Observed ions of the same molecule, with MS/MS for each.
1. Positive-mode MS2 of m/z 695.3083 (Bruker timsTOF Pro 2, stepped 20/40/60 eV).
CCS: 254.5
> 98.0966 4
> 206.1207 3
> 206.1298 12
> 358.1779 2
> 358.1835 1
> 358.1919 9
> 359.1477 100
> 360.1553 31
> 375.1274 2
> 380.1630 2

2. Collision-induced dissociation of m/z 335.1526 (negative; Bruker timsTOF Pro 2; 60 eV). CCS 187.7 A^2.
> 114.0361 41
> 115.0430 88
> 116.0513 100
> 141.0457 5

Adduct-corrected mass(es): 336.1595 from 695.3083 as [2M+Na]+; 336.1599 from 335.1526 as [M-H]-.
So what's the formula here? C19H20N4O2
Major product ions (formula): from the [2M+Na]+ precursor, 359.1477 C19H20N4NaO2+; 206.1298 C11H16N3O+
Compound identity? N-{[6-(morpholin-4-yl)pyridin-2-yl]methyl}-1H-indole-6-carboxamide
Structure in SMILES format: O=C(NCc1cccc(N2CCOCC2)n1)c1ccc2cc[nH]c2c1
